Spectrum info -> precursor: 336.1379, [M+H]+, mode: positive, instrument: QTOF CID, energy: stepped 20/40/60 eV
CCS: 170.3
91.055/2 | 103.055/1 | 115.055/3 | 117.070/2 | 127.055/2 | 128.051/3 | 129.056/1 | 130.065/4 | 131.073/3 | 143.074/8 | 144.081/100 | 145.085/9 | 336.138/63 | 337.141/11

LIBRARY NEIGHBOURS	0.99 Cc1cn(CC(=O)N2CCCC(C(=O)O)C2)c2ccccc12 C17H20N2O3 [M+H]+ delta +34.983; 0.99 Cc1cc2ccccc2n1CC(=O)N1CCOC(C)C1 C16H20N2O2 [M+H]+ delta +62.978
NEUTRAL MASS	335.1304
FORMULA	C16H21N3O3S
PRECURSOR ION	C16H22N3O3S+
SMILES	O=C(Cn1c(C)cc2ccccc21)N1CCN(S(C)(=O)=O)CC1
